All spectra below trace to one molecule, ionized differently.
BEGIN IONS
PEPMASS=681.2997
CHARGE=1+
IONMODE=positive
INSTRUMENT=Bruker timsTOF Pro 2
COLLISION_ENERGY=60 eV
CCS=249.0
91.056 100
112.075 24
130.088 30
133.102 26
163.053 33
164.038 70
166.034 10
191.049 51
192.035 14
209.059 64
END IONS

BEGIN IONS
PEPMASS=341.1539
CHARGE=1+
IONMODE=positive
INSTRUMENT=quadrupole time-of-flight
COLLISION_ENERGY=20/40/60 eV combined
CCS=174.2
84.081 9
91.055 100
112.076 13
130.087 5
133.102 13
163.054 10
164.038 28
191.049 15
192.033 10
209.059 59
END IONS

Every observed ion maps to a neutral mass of 340.1462 from 681.2997 as [2M+H]+, 340.1466 from 341.1539 as [M+H]+.
Formula	C16H24N2O4S
Fragments	from the [2M+H]+ precursor, 164.038 C5H10NO3S+, 163.053 C5H11N2O2S+, 133.102 C10H13+, 130.088 C6H12NO2+, 91.056 C7H7+
Smiles	CCCC(NS(=O)(=O)N1CCC(C(=O)O)CC1)c1ccccc1
